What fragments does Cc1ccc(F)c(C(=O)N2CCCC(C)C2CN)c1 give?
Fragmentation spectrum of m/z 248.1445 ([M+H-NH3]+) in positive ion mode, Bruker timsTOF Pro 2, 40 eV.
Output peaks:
mzs <- c(83.0297, 109.0453, 123.0615, 137.0403, 248.1477)
intensities <- c(0.05, 0.25, 0.03, 1.00, 0.04)
annotation <- c(NA, "C7H6F+", NA, "C8H6FO+", "C15H19FNO+")
